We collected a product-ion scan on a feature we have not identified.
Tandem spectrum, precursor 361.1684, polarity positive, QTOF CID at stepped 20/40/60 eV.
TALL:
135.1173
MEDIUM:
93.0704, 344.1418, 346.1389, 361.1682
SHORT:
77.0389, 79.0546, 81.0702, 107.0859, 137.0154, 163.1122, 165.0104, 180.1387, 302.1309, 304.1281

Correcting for [M+H]+, the parent compound comes out at 361.1684 - 1.0073 = 360.1611 Da.
75 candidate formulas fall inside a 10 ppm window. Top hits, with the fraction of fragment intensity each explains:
C15H22F2N4O4 +0.6 ppm, 94%
C20H25ClN2O2 +1.9 ppm, 94%
C19H25N2O3P +2.3 ppm, 94%
Fragments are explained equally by C20H25ClN2O2 and C15H22F2N4O4; identified formula C20H25ClN2O2 (+1.9 ppm, RDBE 9).
My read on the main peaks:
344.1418 C20H23ClNO2+, loss of ammonia (H3N)
302.1309 C18H21ClNO+, loss of C2H5NO
180.1387 C11H18NO+, loss of C9H8ClNO
135.1173 C10H15+, loss of C10H11ClN2O2
107.0859 C8H11+, loss of C12H15ClN2O2
93.0704 C7H9+, loss of C13H17ClN2O2
79.0546 C6H7+, loss of C14H19ClN2O2
Possible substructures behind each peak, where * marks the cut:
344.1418 *C(=O)CC(NC(=O)C12CC3CC(CC(C3)C1)C2)c1cccc(Cl)c1
302.1309 *C(NC(=O)C12CC3CC(CC(C3)C1)C2)c1cccc(Cl)c1
180.1387 *NC(=O)C12CC3CC(CC(C3)C1)C2
135.1173 *C12CC3CC(CC(C3)C1)C2
Structure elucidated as c1(C(CC(N)=O)NC(=O)C23CC4CC(CC(C4)C2)C3)cccc(Cl)c1; its formula is C20H25ClN2O2.
